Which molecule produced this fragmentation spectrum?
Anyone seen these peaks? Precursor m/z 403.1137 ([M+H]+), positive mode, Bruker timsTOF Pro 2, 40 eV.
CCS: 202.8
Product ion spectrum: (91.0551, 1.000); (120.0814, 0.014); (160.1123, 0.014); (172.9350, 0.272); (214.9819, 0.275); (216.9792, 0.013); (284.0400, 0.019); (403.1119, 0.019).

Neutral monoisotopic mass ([M+H]+): 403.1137 - 1.0073 = 402.1064 Da
Elemental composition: C19H23BrN4O, +2.2 ppm, RDBE 10.
Peak-by-peak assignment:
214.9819 C7H8BrN2O+, loss of C12H16N2
172.9350 C4H2BrN2O+, loss of C15H22N2
91.0551 C7H7+, loss of C12H17BrN4O; benzyl/tropylium
The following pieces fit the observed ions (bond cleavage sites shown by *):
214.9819 *C(=O)c1nn(C(C)C)cc1Br
172.9350 *C(=O)c1nn(*)cc1Br
91.0551 *Cc1ccccc1
Solution: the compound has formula C19H23BrN4O and SMILES CC(C)n1cc(Br)c(C(=O)N2CC3(CN(Cc4ccccc4)C3)C2)n1.
